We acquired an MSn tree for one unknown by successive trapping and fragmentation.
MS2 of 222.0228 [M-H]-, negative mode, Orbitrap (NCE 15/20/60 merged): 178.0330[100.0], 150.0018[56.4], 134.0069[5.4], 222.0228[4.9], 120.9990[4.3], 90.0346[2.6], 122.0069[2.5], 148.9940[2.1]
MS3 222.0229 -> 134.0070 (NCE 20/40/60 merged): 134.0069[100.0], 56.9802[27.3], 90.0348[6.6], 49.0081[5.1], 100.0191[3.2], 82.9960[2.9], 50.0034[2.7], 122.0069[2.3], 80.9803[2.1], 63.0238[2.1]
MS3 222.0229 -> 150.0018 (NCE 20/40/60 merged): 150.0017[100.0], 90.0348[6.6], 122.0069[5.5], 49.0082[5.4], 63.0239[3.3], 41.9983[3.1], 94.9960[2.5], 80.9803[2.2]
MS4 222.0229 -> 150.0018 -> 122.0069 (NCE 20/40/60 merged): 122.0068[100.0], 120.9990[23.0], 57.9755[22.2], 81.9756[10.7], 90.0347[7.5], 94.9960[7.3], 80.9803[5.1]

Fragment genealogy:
C10H8NO3S- -(C3H4O3)-> C7H4NS-
C10H8NO3S- -(C3H4O2)-> C7H4NOS- -(CO)-> C6H4NS-
Molecular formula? C10H9NO3S
Inferred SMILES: CCOc1ccnc2sc(C(=O)O)cc12
Chemical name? 4-Ethoxythieno[2,3-b]pyridine-2-carboxylic acid
